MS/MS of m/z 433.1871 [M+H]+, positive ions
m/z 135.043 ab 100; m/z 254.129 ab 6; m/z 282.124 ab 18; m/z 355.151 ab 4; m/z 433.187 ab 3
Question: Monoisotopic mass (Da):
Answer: 432.1798
Question: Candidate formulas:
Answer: C24H24N4O4 (+0.2 ppm), C21H33FO4S2 (-1.4 ppm), C19H33ClF3O3P (-2.2 ppm), C23H27F2N2O2P (+4.6 ppm); 84 CHNOPSFCl formulas within 5 ppm
Question: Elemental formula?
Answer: C24H24N4O4
Question: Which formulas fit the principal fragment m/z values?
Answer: 282.124 C16H16N3O2+; 254.129 C15H16N3O+; 135.043 C8H7O2+
Question: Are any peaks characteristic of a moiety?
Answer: 135.043 = methylenedioxybenzyl or methoxybenzoyl
Question: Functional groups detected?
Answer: amide; benzene ring; indole
Question: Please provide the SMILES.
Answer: CC(C)Cc1nnc(-c2cc3ccccc3n2CC(=O)NCc2ccc3c(c2)OCO3)o1
Question: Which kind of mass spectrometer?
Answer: Orbitrap ID-X
Question: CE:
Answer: NCE 20%
